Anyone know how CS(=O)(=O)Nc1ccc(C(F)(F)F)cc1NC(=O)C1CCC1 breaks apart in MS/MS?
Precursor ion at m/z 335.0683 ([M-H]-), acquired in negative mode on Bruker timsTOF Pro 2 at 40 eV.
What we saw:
- 63.9634 ... 3
- 78.9868 ... 14
- 155.0426 ... 35
- 174.0404 ... 3
- 175.0484 ... 100
- 181.0213 ... 4
- 201.0288 ... 36
- 211.0496 ... 31
- 229.0595 ... 13
- 239.0797 ... 29
- 257.0912 ... 45
- 335.0680 ... 3
